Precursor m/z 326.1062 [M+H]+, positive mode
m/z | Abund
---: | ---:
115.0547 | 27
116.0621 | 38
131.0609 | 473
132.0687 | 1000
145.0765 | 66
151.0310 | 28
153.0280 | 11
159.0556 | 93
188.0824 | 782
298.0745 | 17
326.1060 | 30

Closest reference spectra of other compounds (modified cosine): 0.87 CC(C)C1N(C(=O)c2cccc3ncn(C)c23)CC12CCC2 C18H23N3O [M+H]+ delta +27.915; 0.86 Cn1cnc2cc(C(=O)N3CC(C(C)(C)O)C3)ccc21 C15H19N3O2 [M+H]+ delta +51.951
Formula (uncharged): C18H16ClN3O
Which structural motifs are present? amide; benzene ring; pyridine; aryl chloride
Top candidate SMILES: O=C(Cc1c[nH]c2ncccc12)N1CCC1c1ccc(Cl)cc1
Instrument: Bruker timsTOF Pro 2
Collision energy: 40 eV
Collision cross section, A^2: 177.5
